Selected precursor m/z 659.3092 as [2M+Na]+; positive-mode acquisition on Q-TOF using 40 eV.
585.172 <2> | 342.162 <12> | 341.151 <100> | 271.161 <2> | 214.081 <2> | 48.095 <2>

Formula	C17H23ClN4
